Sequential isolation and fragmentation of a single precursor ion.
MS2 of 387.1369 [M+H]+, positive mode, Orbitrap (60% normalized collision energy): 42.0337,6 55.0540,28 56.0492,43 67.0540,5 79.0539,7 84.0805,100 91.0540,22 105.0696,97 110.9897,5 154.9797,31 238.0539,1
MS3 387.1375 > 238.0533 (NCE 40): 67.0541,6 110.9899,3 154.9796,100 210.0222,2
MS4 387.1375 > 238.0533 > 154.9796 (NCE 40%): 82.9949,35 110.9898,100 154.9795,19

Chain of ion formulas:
C20H23N2O4S+ -(C9H11NO)-> C11H12NO3S+ -(C5H9N)-> C6H3O3S+
Which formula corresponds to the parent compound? C20H22N2O4S. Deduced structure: O=C(O)c1ccc(C(=O)NC2CCN(C(=O)CCc3ccccc3)CC2)s1.
